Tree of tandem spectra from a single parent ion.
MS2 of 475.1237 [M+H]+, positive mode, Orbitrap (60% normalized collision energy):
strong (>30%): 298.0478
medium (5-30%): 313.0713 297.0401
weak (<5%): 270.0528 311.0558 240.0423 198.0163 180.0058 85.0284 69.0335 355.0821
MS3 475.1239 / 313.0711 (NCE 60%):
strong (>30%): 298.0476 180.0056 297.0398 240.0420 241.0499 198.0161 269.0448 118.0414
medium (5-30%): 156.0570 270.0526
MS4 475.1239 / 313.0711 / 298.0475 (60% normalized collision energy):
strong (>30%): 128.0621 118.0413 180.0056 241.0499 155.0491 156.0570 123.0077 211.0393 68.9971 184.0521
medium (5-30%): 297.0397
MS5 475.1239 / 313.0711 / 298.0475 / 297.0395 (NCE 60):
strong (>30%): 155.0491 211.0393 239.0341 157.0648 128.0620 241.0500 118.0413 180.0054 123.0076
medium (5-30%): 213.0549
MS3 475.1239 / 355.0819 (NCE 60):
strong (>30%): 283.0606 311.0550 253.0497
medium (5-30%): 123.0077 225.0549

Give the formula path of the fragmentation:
C23H23O11+, minus C6H10O5 gives C17H13O6+, minus CH3 gives C16H10O6+, minus H gives C16H9O6+
C23H23O11+, minus C4H8O4 gives C19H15O7+
Formula: C23H22O11
Class: Isoflavonoids / Isoflavonoid O-glycosides
Smiles: COc1c2c(cc3occ(-c4ccc(OC5OC(CO)C(O)C(O)C5O)cc4)c(=O)c13)OCO2
Name: 5-Methoxy-4'-(beta-D-glucopyranosyloxy)-6,7-(methylenedioxy)isoflavone
